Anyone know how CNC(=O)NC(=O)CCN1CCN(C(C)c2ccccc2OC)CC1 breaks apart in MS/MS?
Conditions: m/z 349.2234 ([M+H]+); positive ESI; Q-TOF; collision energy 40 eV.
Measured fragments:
m/z,height
184.108,58
135.081,999
120.057,43
105.070,269
103.055,44
99.092,96
79.054,51
77.039,29
